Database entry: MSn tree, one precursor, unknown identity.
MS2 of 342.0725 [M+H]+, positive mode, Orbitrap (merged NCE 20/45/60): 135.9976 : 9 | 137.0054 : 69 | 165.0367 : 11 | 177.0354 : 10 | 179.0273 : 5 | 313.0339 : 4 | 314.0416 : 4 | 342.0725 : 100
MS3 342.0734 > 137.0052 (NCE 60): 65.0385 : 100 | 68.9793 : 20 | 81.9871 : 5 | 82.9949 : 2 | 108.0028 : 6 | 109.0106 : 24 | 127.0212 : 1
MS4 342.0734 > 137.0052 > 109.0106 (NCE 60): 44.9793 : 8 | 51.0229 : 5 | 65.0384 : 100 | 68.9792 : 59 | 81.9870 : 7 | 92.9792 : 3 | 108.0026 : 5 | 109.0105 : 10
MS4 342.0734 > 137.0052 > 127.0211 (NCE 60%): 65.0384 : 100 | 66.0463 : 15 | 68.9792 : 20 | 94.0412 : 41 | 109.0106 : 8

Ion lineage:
C17H16N3OS2+ -(C10H11N3S)-> C7H5OS+ -(CO)-> C6H5S+
Q: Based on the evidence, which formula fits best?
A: C17H15N3OS2
Q: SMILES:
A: c1(SCC)ccc(C(=O)Nc2nc(-c3cccnc3)cs2)cc1
